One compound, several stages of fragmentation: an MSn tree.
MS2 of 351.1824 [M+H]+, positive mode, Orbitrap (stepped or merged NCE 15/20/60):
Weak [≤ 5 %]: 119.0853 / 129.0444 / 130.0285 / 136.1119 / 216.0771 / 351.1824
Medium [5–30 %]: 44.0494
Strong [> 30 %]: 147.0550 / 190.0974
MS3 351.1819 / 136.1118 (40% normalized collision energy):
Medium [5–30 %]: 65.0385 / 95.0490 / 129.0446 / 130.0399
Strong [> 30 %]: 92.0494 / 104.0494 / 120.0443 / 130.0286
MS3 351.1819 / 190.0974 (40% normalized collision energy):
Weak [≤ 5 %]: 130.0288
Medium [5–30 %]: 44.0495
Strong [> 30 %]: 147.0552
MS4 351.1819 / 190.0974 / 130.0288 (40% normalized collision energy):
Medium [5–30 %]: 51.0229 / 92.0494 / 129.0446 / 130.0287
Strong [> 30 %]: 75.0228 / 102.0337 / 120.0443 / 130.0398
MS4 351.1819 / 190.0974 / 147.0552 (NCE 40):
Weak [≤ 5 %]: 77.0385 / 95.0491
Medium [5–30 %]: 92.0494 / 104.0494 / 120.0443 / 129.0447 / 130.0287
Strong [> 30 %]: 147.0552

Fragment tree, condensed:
C20H23N4O2+, minus C11H9N3O2 gives C9H14N+
C20H23N4O2+, minus C10H11NO gives C10H12N3O+, minus C2H8N2 gives C8H4NO+
C20H23N4O2+, minus C10H11NO gives C10H12N3O+, minus C2H5N gives C8H7N2O+
formula	C20H22N4O2
smiles	Cc1cccc(CCNC(=O)N(C)Cc2nc3ccccc3c(=O)[nH]2)c1
